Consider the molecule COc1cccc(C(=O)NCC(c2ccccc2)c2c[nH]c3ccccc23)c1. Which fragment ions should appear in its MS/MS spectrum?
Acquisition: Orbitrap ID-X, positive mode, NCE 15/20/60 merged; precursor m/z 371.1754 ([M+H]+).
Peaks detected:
M/Z  rel_int  label
95.0492  9  C6H7O+
103.0543  36  C8H7+
107.0492  8  C7H7O+
125.0598  34
135.0442  83  C8H7O2+
142.0653  9  C10H8N+
220.1123  100  C16H14N+
254.1178  81  C16H16NO2+
